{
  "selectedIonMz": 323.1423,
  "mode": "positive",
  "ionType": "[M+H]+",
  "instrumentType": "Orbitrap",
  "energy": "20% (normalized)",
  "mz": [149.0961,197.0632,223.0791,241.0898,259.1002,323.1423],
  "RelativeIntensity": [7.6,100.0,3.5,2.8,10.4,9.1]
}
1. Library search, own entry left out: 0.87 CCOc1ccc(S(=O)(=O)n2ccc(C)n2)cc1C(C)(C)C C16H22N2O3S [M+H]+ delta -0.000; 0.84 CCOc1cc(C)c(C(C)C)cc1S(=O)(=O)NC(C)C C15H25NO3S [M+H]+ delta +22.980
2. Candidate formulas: C16H22N2O3S (-0.3 ppm), C14H24F2N2S2 (+0.4 ppm), C10H21F3N2O6 (-0.5 ppm); 21 CHNOPSFCl formulas within 5 ppm
3. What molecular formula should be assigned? C16H22N2O3S
4. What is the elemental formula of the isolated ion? C16H23N2O3S+
5. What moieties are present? benzene ring, pyrazole
6. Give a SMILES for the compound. CCOc1ccc(C(C)(C)C)cc1S(=O)(=O)n1ccc(C)n1
